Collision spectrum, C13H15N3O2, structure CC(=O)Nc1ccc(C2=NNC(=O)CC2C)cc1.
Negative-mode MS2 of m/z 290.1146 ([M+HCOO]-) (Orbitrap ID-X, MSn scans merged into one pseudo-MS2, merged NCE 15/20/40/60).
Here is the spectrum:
│ m/e │ intensity │ annotation │
│ 41.998 │ 8.1 │ CNO- │
│ 44.998 │ 8.0 │  │
│ 68.001 │ 6.8 │ C2N2O- │
│ 117.046 │ 5.8 │ C7H5N2- │
│ 131.049 │ 2.5 │ C7H5N3- │
│ 159.093 │ 7.8 │ C10H11N2- │
│ 201.090 │ 14.7 │ C11H11N3O- │
│ 201.103 │ 3.6 │ C12H13N2O- │
│ 202.098 │ 5.8 │ C11H12N3O- │
│ 244.108 │ 100.0 │ C13H14N3O2- │
